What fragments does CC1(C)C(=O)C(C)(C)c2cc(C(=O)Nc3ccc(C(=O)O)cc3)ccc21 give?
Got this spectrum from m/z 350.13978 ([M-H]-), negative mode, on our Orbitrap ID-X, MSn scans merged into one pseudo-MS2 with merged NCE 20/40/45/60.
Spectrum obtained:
**BIG PEAKS (> 30 %)** 350.13810, 335.11482
**MID-SIZE PEAKS (5–30 %)** 306.14867, 172.08915, 291.12532, 334.10697, 320.09154, 92.05035, 162.01940, 204.07854
**SMALL PEAKS (≤ 5 %)** 290.11758, 306.11221, 118.02964, 157.06569, 41.99829, 276.10220
